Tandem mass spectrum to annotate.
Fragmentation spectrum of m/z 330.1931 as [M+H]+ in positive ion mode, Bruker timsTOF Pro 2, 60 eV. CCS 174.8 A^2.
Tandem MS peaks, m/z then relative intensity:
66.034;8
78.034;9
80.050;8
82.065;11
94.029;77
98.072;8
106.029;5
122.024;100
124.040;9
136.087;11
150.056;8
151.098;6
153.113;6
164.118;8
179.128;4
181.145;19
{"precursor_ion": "C17H24N5O2+", "formula": "C17H23N5O2", "smiles": "CCOc1ncccc1C(=O)N1CCC(c2nncn2CC)CC1"}
